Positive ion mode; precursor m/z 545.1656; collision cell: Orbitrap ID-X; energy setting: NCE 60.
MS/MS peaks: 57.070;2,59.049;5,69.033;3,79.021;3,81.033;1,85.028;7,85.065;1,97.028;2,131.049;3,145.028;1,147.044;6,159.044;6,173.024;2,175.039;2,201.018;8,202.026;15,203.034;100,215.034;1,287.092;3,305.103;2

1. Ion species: [M+H-2H2O]+
2. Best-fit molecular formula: C27H32O14
3. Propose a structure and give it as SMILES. CC1OC(OCC2OC(Oc3cc(O)c4c(c3)OC(c3ccc(O)cc3)CC4=O)C(O)C(O)C2O)C(O)C(O)C1O
4. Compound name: Naringenin-7-O-rutinoside
